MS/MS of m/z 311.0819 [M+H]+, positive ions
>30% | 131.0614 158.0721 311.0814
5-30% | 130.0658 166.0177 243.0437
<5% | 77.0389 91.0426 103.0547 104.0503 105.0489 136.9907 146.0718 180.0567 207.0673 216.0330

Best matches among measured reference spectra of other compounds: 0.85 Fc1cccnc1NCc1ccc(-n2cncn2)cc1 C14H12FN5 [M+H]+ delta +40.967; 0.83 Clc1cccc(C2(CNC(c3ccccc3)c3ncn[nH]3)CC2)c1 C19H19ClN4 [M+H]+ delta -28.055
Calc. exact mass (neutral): 310.0734
Predicted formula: C15H11ClN6
Molecular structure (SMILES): c1cc(-n2cccn2)ncc1CNc1ncc(C#N)cc1Cl
Instrument: Bruker timsTOF Pro 2
Energy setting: stepped 20/40/60 eV
